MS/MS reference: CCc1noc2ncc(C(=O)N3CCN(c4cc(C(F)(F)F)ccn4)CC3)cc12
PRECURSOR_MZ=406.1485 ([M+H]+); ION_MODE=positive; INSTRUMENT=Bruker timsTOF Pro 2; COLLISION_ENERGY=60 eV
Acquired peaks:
147.0197 (100)
119.0246 (56)
189.0640 (19)
91.0293 (18)
104.0136 (7)
64.0183 (5)
120.0085 (5)
175.0507 (3)
76.0186 (3)
92.0133 (2)
103.0289 (2)
